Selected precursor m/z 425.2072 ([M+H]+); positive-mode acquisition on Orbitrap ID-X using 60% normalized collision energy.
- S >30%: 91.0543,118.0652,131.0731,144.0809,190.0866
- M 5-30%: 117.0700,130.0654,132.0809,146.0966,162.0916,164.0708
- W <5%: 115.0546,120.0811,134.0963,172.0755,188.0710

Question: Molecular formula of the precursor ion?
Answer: C24H29N2O5+
Question: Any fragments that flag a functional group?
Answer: 91.0543 = benzyl/tropylium
Question: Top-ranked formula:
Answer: C24H28N2O5
Question: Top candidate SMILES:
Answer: CCOC(=O)C(CCc1ccccc1)NC1CCc2ccccc2N(CC(=O)O)C1=O
Question: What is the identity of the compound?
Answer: benazepril
